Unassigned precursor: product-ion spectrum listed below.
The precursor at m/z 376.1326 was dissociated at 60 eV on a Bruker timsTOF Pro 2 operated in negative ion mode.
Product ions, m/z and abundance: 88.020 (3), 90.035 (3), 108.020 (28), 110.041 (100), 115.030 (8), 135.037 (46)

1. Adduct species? [M-H]-
2. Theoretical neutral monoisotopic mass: 377.1400
3. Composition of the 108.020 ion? C4H2N3O-
4. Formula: C19H16FN7O
5. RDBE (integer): 15
6. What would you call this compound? 2-(4-fluorophenyl)-N-{1-[2-(pyridin-4-yl)ethyl]-1H-pyrazol-3-yl}-2H-1,2,3-triazole-4-carboxamide
7. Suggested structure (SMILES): O=C(Nc1ccn(CCc2ccncc2)n1)c1cnn(-c2ccc(F)cc2)n1
